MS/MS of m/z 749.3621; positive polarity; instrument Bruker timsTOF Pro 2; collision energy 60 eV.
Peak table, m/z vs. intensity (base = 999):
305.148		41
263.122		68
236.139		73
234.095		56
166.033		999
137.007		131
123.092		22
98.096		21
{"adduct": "[2M+H]+", "formula": "C19H26N4O2S", "rdbe": "9", "smiles": "CC(C)c1nc(C2CCCCCN2C(=O)c2cc3c(s2)CCNC3)no1"}
